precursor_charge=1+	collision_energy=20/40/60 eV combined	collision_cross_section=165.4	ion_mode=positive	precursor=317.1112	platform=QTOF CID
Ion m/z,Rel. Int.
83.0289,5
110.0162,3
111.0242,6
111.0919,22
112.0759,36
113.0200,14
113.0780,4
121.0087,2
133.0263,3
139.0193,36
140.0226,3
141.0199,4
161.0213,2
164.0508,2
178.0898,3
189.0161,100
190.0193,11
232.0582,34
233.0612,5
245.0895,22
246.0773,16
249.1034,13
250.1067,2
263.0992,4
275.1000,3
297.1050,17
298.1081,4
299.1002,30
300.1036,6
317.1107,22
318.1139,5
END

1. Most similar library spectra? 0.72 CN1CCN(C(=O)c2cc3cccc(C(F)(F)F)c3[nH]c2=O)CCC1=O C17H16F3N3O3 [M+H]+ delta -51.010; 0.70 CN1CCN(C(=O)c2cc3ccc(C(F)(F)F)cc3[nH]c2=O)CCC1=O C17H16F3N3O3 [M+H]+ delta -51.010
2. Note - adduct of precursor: [M+H]+
3. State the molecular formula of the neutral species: C14H15F3N2O3
4. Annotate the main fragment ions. 299.1002 C14H14F3N2O2+; 232.0582 C10H9F3NO2+; 189.0161 C8H4F3O2+; 139.0193 C7H4FO2+; 112.0759 C6H10NO+
5. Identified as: 1-[5-(difluoromethoxy)-2-fluorobenzoyl]-4-methyl-1,4-diazepan-5-one
6. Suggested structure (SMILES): CN1CCN(C(=O)c2cc(OC(F)F)ccc2F)CCC1=O
